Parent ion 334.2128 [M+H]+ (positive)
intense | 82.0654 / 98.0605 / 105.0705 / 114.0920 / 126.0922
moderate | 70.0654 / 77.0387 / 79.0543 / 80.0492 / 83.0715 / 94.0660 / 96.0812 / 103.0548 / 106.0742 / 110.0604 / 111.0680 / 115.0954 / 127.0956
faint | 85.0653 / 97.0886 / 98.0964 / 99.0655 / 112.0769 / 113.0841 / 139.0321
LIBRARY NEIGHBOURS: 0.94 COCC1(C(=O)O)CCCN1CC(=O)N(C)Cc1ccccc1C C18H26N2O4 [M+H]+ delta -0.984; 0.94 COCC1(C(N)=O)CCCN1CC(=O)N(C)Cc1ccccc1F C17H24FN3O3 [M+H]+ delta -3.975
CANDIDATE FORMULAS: C18H27N3O3 (+0.8 ppm), C13H28ClN7O (+3.4 ppm), C15H31N3O3S (-9.3 ppm); 16 CHNOPSFCl formulas within 10 ppm
FORMULA: C18H27N3O3
FRAGMENTS: 126.0922 C7H12NO+; 114.0920 C6H12NO+; 105.0705 C8H9+; 98.0605 C5H8NO+; 82.0654 C5H8N+
DIAGNOSTIC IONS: 77.0387 = phenyl; 70.0654 = pyrrolinium (proline/pyrrolidine immonium)
NAME: 2-(methoxymethyl)-1-({methyl[(2-methylphenyl)methyl]carbamoyl}methyl)pyrrolidine-2-carboxamide
SMILES: COCC1(C(N)=O)CCCN1CC(=O)N(C)Cc1ccccc1C
INSTRUMENT: Bruker timsTOF Pro 2
COLLISION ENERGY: 60 eV
CCS: 178.1
